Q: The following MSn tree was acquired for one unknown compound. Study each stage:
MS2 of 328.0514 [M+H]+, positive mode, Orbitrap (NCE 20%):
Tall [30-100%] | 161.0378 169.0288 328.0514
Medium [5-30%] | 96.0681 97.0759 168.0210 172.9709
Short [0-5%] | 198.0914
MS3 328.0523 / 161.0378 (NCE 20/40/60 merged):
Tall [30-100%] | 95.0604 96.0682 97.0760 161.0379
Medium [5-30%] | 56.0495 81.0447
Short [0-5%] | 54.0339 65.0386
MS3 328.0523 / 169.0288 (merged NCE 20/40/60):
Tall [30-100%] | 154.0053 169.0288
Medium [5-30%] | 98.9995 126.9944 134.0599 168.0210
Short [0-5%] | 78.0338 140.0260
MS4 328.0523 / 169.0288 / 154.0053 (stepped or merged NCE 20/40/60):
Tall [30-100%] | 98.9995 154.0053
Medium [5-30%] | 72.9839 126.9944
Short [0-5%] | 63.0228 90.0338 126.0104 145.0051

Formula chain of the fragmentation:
C13H15ClN3O3S+, minus C8H6ClNO gives C5H9N2O2S+
formula: C13H14ClN3O3S
smiles: Cc1n[nH]c(C)c1S(=O)(=O)N1CCOc2ccc(Cl)cc21
